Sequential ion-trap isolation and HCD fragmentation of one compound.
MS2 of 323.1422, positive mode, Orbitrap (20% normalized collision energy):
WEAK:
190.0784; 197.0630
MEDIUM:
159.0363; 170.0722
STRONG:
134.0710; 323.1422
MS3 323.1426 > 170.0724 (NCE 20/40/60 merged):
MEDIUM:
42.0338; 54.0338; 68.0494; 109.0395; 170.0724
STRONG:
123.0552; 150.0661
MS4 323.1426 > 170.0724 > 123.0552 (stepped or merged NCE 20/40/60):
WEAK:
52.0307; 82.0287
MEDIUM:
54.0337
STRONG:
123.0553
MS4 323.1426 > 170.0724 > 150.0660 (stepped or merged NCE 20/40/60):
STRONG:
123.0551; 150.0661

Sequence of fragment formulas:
C14H17F2N6O+ -(C7H8FN3)-> C7H9FN3O+ -(CH2FN)-> C6H7N2O+
C14H17F2N6O+ -(C7H8FN3)-> C7H9FN3O+ -(FH)-> C7H8N3O+
Q: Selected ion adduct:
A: [M+H]+
Q: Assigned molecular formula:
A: C14H16F2N6O
Q: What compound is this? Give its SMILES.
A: c1(N2CC(N(C)C(=O)c3cn(C)nc3C(F)F)C2)cnccn1
